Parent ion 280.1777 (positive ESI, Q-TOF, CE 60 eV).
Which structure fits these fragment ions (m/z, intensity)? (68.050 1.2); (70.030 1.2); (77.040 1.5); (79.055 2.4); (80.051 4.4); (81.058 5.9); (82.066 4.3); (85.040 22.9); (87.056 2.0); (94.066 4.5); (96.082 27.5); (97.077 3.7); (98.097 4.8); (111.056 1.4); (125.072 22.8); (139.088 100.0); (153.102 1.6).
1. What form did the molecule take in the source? [M+H]+
2. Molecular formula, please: C13H21N5O2
3. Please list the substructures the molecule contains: tertiary amine; urea; piperidine
4. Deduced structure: CCc1noc(CN2CCC(N3CCNC3=O)CC2)n1
